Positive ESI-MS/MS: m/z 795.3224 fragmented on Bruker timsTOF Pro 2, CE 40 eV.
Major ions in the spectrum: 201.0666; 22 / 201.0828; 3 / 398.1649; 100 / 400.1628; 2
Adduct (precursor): [2M+H]+. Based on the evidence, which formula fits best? C20H23N5O2S.
